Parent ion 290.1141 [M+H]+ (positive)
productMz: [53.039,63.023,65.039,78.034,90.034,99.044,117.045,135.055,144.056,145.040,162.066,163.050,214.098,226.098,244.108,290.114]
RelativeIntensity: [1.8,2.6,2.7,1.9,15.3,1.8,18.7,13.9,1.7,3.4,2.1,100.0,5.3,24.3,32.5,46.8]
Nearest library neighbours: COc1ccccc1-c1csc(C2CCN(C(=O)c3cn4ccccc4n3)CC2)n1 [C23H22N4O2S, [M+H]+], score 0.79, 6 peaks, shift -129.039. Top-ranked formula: C14H15N3O4. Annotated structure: O=C(NC1(C(=O)O)CCOCC1)c1cn2ccccc2n1. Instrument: Orbitrap ID-X, MSn scans merged into one pseudo-MS2. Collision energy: stepped or merged NCE 15/20/30/40/60.
